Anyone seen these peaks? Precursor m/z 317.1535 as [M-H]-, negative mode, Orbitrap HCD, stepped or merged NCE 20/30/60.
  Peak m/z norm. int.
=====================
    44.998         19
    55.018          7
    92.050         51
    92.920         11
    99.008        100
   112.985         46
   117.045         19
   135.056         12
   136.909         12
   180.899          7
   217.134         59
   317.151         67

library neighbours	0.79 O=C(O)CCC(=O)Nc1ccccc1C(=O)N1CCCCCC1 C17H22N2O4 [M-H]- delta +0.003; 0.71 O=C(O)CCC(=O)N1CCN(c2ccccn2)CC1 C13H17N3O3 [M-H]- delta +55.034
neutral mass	318.1604
formula	C15H19FN6O
smiles	O=C(NCc1nnnn1-c1ccc(F)cc1)NC1CCCCC1
